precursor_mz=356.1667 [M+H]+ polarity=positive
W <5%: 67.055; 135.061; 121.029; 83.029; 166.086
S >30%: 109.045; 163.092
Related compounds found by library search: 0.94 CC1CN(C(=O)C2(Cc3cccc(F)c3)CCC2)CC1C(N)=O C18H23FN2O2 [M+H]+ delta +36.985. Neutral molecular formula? C21H22FNO3. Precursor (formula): C21H23FNO3+. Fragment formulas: 163.092 C11H12F+; 109.045 C7H6F+; 67.055 C5H7+. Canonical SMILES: C(NC(=O)C1(c2cccc(F)c2)CCCC1)C1COc2ccccc2O1. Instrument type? Bruker timsTOF Pro 2. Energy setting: 40 eV. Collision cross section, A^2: 178.7.
